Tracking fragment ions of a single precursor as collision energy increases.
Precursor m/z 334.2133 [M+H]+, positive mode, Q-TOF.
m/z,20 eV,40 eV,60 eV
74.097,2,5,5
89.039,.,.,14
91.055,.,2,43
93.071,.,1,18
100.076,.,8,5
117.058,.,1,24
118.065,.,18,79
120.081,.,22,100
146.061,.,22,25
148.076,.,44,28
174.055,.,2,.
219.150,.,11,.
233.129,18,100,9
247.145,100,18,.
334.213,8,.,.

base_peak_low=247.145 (C14H19N2O2+); base_peak_high=120.081 (C8H10N+)
{"fragments": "247.145 C14H19N2O2+, 233.129 C13H17N2O2+, 219.150 C13H19N2O+, 148.076 C9H10NO+, 146.061 C9H8NO+, 120.081 C8H10N+, 118.065 C8H8N+, 117.058 C8H7N+", "formula": "C18H27N3O3", "name": "N,N-diethyl-2-{[2-methyl-5-(morpholine-4-carbonyl)phenyl]amino}acetamide", "smiles": "CCN(CC)C(=O)CNc1cc(C(=O)N2CCOCC2)ccc1C"}
